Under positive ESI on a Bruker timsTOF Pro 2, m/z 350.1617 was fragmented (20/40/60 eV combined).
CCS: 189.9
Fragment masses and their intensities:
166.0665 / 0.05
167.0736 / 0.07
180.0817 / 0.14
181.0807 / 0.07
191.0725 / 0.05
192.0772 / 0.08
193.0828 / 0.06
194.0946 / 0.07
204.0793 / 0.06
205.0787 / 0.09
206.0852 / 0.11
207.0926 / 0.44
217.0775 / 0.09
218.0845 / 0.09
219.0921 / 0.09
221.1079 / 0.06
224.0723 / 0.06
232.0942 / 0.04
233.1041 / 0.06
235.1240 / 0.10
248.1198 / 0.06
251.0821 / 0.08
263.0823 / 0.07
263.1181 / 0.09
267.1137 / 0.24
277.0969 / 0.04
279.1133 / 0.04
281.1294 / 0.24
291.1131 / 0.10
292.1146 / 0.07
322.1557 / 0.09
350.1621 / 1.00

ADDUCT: [M+H]+
NEUTRAL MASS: 349.1539
FRAGMENTS: 267.1137 C16H15N2O2+; 235.1240 C16H15N2+; 219.0921 C15H11N2+; 218.0845 C15H10N2+; 217.0775 C15H9N2+; 207.0926 C14H11N2+; 206.0852 C14H10N2+; 180.0817 C13H10N+
FORMULA: C19H19N5O2
RDBE: 13
SMILES: CCN1CC(=Cc2cnnn2C)c2nc3ccccc3c(C(=O)O)c2C1
